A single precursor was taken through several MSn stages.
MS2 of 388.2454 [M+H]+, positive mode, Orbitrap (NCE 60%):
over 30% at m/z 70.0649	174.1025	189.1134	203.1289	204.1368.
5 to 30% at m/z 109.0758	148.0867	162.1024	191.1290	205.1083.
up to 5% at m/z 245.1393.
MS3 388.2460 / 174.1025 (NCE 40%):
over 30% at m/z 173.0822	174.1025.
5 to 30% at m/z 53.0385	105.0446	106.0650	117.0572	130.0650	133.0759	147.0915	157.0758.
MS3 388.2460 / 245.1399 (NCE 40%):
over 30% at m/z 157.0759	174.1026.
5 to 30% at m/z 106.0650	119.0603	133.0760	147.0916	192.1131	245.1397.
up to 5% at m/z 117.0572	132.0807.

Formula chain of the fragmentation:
C19H30N7O2+, minus C9H18N4O2 gives C10H12N3+
C19H30N7O2+, minus C6H13N3O gives C13H17N4O+
{"formula": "C19H29N7O2", "smiles": "CCc1noc(CN(C)C(=O)c2nc(C)c(C)c(N3CCC(N(C)C)C3)n2)n1"}
